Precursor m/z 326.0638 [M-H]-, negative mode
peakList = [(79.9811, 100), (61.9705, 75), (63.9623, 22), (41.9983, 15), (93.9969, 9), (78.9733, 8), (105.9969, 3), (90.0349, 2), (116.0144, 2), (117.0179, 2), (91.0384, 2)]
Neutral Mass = 327.0711
Candidate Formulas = C13H17N3O3S2 (-0.2 ppm), C9H13F3N5O3P (+0.8 ppm), C16H13F4NS (+1.8 ppm), C10H18FN3O4S2 (-3.7 ppm), C8H17F3NO7P (+4.9 ppm); 36 CHNOPSFCl formulas within 5 ppm
Formula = C13H17N3O3S2
Diagnostic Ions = 41.9983 = cyanate
Smiles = Cc1ccc(C)n1-c1sccc1C(=O)NCCS(N)(=O)=O
Instrument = Orbitrap ID-X
Collision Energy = 60% (normalized)
